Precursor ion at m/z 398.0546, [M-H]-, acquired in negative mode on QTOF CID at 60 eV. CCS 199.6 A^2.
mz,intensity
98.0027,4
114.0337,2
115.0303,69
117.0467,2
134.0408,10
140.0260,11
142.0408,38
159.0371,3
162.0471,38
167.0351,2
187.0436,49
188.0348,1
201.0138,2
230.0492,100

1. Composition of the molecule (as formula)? C18H14FN5OS2
2. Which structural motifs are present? amide; benzene ring; thiophene; thiazole; aryl fluoride
3. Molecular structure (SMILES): Cc1ccc(-c2nc(NC(=O)c3ccc(-n4cncn4)c(F)c3)sc2C)s1
4. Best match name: 3-fluoro-N-[5-methyl-4-(5-methylthiophen-2-yl)-1,3-thiazol-2-yl]-4-(1H-1,2,4-triazol-1-yl)benzamide
